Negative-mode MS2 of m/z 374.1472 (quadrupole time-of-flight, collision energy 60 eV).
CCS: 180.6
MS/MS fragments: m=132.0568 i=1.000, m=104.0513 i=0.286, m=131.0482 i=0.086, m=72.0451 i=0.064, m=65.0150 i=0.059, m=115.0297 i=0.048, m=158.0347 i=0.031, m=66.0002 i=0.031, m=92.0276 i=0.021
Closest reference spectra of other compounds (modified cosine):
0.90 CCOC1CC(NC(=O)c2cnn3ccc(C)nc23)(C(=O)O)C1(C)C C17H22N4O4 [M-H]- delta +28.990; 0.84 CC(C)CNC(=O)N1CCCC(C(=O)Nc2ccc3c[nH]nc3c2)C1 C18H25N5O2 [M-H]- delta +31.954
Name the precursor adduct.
[M-H]-
Formula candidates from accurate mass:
C17H21N5O5 (+0.6 ppm), C14H22FN5O6 (-2.5 ppm), C18H28ClFNO2P (+3.9 ppm), C12H30ClN5O2S2 (+4.1 ppm), C17H30ClN3S2 (-6.6 ppm); 83 CHNOPSFCl formulas within 10 ppm
Elemental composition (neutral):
C17H21N5O5
Fragment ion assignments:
132.0568 C7H6N3-, 115.0297 C7H3N2-, 72.0451 C3H6NO-
Predicted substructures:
carboxylic acid, amide, morpholine, pyrazole, pyrimidine
Connectivity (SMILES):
CC(=O)N(CC(=O)O)CC1CN(C(=O)c2cnn3ccc(C)nc23)CCO1
